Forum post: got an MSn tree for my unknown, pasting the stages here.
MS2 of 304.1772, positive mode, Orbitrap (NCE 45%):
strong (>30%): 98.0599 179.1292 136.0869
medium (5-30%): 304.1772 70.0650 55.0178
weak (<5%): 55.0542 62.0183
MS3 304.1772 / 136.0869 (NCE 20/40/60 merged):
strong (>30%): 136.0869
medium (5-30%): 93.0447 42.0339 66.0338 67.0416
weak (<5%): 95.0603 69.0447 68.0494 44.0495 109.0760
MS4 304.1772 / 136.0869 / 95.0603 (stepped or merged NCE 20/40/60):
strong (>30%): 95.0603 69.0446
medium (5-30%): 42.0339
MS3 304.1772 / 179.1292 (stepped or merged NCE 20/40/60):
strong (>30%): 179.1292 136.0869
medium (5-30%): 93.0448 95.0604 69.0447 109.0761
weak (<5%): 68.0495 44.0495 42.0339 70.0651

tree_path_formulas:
C15H22N5O2+, minus C8H12N2O2 gives C7H10N3+, minus C2H3N gives C5H7N2+
C15H22N5O2+, minus C6H7NO2 gives C9H15N4+
Adduct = [M+H]+
Formula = C15H21N5O2
Smiles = c1(N2CCN(C(=O)C3CCCC(=O)N3)CC2)ccnc(C)n1
